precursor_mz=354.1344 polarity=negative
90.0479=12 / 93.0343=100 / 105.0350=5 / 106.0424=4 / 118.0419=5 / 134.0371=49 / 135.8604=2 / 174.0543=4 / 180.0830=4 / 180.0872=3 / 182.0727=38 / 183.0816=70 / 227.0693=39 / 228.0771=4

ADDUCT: [M-H]-
FORMULA: C20H21NO5
PRECURSOR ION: C20H20NO5-
GROUPS: carboxylic acid, amide, benzene ring, morpholine
SMILES: O=C(O)CC1CN(C(=O)c2ccc(COc3ccccc3)cc2)CCO1
INSTRUMENT: Bruker timsTOF Pro 2
COLLISION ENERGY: 40 eV
CCS: 194.3
